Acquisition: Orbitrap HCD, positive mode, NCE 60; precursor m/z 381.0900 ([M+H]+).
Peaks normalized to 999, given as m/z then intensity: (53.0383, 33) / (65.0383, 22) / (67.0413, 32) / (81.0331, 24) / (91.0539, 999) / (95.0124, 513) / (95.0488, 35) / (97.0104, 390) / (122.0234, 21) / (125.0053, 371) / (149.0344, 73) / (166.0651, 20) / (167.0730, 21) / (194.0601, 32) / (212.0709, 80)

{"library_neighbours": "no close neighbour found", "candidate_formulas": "C18H18FO6P (+0.6 ppm), C20H16N2O4S (-0.9 ppm), C14H17N6O3PS (+1.8 ppm); 89 CHNOPSFCl formulas within 5 ppm", "formula": "C20H16N2O4S", "smiles": "O=S(=O)(c1ccccc1)c1nc(-c2ccco2)oc1NCc1ccccc1", "name": "4-(benzenesulfonyl)-N-benzyl-2-(furan-2-yl)-1,3-oxazol-5-amine"}
